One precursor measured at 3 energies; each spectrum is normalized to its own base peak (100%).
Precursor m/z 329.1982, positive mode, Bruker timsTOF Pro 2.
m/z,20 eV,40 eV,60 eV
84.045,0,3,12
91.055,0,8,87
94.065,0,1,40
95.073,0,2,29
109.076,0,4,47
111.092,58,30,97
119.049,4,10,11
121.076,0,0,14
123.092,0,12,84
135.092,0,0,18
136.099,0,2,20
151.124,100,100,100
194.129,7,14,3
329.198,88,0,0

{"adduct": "[M+H]+", "fragments": "194.129 C10H16N3O+, 151.124 C9H15N2+, 136.099 C8H12N2+, 135.092 C8H11N2+, 123.092 C7H11N2+, 121.076 C7H9N2+, 119.049 C8H7O+, 111.092 C6H11N2+", "formula": "C18H24N4O2", "smiles": "CCC(NC(=O)NC1COc2ccccc21)c1c(C)nn(C)c1C", "name": "3-(2,3-dihydro-1-benzofuran-3-yl)-1-[1-(1,3,5-trimethyl-1H-pyrazol-4-yl)propyl]urea"}
